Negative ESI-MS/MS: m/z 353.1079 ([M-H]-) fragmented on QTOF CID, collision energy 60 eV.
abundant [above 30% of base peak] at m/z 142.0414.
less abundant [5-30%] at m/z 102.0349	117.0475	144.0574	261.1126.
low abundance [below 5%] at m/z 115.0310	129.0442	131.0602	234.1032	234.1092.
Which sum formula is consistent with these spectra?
C18H18N4O2S
Structure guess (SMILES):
O=S1(=O)CCCN1c1cccc(CNc2ncnc3ccccc23)c1
Any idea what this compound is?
2-(3-{[(quinazolin-4-yl)amino]methyl}phenyl)-1lambda6,2-thiazolidine-1,1-dione
